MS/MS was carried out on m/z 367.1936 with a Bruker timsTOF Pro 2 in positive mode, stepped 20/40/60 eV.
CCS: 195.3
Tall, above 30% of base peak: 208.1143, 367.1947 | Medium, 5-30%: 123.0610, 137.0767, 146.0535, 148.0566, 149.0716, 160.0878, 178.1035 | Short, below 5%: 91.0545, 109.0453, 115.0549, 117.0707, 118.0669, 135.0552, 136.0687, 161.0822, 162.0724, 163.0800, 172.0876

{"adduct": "[M+H]+", "candidate_formulas": "C21H23FN4O (+2.0 ppm), C13H27F5N4S (-3.6 ppm), C17H32Cl2N2O2 (+6.1 ppm); 55 CHNOPSFCl formulas within 10 ppm", "formula": "C21H23FN4O", "precursor_ion": "C21H24FN4O+", "diagnostic_ions": "109.0453 = fluorobenzyl", "rdbe": "12", "smiles": "Cc1cc(C2CN(Cc3nnc(-c4ccccc4)n3C)CCO2)ccc1F"}
